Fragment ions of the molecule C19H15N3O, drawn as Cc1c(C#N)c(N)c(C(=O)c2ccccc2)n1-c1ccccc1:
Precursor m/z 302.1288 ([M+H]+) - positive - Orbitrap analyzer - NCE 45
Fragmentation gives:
77.0381 5 | 95.0486 10 | 105.0330 100 | 196.0867 5 | 224.0819 37
